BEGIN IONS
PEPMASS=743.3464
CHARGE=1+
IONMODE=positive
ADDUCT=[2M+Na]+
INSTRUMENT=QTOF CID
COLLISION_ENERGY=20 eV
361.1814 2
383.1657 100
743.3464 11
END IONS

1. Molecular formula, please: C16H23F3N4O2
2. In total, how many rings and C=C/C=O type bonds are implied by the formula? 6
